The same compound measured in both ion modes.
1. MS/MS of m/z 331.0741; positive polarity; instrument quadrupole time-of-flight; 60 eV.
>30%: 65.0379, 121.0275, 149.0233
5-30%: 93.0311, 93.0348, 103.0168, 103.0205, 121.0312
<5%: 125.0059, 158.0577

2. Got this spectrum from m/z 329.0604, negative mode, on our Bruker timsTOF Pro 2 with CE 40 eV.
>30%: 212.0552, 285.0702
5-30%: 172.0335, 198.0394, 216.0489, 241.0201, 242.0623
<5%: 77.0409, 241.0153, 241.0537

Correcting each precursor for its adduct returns 330.0668 from 331.0741 as [M+H]+, 330.0677 from 329.0604 as [M-H]-.
- Proposed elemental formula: C16H14N2O4S
- Can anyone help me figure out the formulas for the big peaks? from the [M-H]- precursor, 285.0702 C15H13N2O2S-, 242.0623 C14H12NOS-, 241.0201 C13H7NO2S-, 216.0489 C12H10NOS-, 212.0552 C13H10NS-
- Give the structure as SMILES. O=C(O)c1ccc(C(=O)N2CCNC(=O)C2c2cccs2)cc1
